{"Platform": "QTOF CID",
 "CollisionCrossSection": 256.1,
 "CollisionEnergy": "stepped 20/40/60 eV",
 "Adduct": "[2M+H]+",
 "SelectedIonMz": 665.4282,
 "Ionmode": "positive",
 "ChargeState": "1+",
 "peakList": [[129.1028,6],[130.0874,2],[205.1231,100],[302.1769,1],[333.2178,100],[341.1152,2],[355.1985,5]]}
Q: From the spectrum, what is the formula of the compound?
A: C19H28N2O3
Q: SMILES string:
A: CC(C)c1cc(C(=O)NC2CCC(=O)N(C)C2)c(O)c(C(C)C)c1
